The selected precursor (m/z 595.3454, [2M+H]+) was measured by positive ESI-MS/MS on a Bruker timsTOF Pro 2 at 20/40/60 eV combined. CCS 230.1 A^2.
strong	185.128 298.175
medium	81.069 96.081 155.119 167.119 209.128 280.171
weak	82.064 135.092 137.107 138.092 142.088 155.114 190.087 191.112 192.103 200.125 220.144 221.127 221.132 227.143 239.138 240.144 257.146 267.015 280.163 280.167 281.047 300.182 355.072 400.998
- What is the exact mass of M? 297.1689
- Assign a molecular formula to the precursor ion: C28H47N6O8+
- MS2 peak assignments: 298.175 C14H24N3O4+; 185.128 C9H17N2O2+; 155.119 C8H15N2O+
- Any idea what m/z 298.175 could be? C14H24N3O4+
- What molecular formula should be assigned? C14H23N3O4
- Double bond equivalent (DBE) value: 5
- What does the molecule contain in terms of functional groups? amide, alcohol, piperidine
- Structure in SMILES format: CNC(=O)CC1(O)CCCN(C(=O)C2CN(C(C)=O)C2)C1
